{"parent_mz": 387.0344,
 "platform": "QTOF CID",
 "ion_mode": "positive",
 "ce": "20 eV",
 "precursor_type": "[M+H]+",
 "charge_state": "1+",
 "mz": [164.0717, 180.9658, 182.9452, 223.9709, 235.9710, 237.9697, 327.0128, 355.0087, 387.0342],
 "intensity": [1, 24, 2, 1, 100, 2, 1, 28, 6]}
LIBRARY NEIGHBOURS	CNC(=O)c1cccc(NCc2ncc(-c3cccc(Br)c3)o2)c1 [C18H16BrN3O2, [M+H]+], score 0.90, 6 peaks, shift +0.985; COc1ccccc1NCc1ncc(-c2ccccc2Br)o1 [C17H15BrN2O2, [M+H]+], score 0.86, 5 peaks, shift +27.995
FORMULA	C18H15BrN2O3
PRECURSOR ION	C18H16BrN2O3+
FRAGMENTS	355.0087 C17H12BrN2O2+; 235.9710 C10H7BrNO+
SMILES	COC(=O)c1cccc(NCc2ncc(-c3ccccc3Br)o2)c1
